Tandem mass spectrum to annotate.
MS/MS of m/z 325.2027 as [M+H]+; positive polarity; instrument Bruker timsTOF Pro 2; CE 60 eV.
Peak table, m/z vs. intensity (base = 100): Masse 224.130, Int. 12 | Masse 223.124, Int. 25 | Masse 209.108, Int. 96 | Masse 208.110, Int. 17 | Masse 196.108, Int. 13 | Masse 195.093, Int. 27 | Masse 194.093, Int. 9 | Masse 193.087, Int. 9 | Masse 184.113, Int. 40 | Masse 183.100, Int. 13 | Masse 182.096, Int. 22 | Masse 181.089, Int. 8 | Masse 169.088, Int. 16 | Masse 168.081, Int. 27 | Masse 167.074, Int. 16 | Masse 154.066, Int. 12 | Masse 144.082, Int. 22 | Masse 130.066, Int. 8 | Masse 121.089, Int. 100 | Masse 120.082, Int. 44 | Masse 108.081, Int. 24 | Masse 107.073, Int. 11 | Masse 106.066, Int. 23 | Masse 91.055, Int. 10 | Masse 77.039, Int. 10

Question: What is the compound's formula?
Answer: C19H24N4O
Question: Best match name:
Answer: 4-[(3-{[(2,6-dimethylpyridin-4-yl)methyl]amino}phenyl)methyl]piperazin-2-one
Question: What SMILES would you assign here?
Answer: C1C(=O)NCCN1Cc1cccc(NCc2cc(C)nc(C)c2)c1
